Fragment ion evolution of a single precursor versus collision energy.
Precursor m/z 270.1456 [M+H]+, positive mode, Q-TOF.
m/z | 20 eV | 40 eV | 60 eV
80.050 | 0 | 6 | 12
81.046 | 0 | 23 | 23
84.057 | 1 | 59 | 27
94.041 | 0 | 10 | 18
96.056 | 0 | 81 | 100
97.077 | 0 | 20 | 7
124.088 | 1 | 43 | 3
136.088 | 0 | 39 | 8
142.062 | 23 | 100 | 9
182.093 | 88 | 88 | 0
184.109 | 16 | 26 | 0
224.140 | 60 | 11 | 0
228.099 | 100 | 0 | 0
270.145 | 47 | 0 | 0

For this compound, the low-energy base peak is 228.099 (C9H14N3O4+) and the high-energy base peak is 96.056 (C4H6N3+).
Main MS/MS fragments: 228.099 C9H14N3O4+; 224.140 C11H18N3O2+; 184.109 C8H14N3O2+; 182.093 C8H12N3O2+; 142.062 C5H8N3O2+; 136.088 C7H10N3+; 124.088 C6H10N3+; 97.077 C5H9N2+. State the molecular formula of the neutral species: C12H19N3O4. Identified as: 2-methyl-2-{4-[2-(propan-2-yloxy)acetamido]-1H-pyrazol-1-yl}propanoic acid. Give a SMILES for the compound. CC(C)OCC(=O)Nc1cnn(C(C)(C)C(=O)O)c1.
